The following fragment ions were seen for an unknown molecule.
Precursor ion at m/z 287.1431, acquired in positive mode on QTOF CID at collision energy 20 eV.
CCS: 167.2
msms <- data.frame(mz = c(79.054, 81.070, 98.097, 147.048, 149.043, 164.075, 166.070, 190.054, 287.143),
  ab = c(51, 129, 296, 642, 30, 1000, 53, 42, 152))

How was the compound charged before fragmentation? [M+H]+
Which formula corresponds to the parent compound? C13H22N2O3S
functional_groups: sulfone, urea, alkyne
Molecular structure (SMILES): C#CC(NC(=O)NCC1CCS(=O)(=O)CC1)C(C)C
